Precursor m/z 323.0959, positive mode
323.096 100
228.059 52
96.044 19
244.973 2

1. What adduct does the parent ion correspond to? [M+H]+
2. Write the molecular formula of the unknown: C17H14N4OS
3. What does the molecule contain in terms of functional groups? benzene ring; thiophene; pyrimidine
4. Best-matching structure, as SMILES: Cc1ocnc1CNc1ncnc2sc(-c3ccccc3)cc12
5. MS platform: Orbitrap ID-X
6. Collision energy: NCE 20%
